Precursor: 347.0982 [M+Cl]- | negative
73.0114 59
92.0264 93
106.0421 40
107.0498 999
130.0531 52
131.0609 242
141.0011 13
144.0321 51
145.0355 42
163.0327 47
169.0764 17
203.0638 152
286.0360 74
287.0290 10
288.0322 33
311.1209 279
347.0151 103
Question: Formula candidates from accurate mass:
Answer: C18H20N2OS (-2.7 ppm), C18H17FN2O2 (+4.5 ppm), C13H23F2O4P (-4.5 ppm); 22 CHNOPSFCl formulas within 5 ppm
Question: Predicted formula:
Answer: C18H20N2OS
Question: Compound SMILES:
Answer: Cc1cccc(OCCCSCc2nc3ccccc3[nH]2)c1
Question: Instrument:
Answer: Orbitrap ID-X, MSn scans merged into one pseudo-MS2
Question: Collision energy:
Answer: stepped or merged NCE 15/20/40/60
